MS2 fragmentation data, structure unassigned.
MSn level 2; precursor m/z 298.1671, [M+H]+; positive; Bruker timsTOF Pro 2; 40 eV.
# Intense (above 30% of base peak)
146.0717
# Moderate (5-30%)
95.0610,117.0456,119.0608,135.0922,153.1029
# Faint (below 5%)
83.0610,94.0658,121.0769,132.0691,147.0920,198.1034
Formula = C16H19N5O
Smiles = Cc1ccc(N2CC(CO)C(c3cnn(C)c3)C2)nc1C#N
